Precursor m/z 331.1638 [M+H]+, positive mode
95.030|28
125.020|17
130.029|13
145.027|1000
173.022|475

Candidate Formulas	C16H21F3N2O2 (+3.1 ppm), C19H20F2N2O (+6.5 ppm), C12H28Cl2N4O2 (-7.3 ppm); 46 CHNOPSFCl formulas within 10 ppm
Formula	C16H21F3N2O2
Smiles	CC(C)(O)CN1CCN(C(=O)c2ccccc2C(F)(F)F)CC1
Instrument	Bruker timsTOF Pro 2
Collision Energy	60 eV
Ccs	174.1
